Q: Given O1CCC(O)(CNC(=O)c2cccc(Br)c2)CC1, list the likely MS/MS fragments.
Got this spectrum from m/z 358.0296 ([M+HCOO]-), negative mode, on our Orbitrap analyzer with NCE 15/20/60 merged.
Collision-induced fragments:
<peaks>
41.9983 (8) [CNO-]
44.9979 (11)
78.9187 (61) [Br-]
197.9563 (3) [C7H5BrNO-]
312.0241 (100) [C13H15BrNO3-]
</peaks>
